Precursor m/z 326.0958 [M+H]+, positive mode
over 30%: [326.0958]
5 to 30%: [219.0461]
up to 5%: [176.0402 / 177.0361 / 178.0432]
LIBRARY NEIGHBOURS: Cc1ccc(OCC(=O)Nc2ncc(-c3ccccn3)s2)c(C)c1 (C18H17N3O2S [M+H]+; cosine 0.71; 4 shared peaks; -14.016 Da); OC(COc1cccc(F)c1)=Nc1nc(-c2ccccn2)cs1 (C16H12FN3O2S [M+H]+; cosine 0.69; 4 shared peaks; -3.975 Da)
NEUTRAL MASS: 325.0885
FORMULA: C17H15N3O2S
FRAGMENTS: 219.0461 C10H9N3OS+
RDBE: 12
GROUPS: amide; benzene ring; pyridine; thiazole
SMILES: Cc1ccccc1OCC(=O)Nc1nc(-c2ccncc2)cs1
INSTRUMENT: Orbitrap ID-X
COLLISION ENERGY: NCE 20
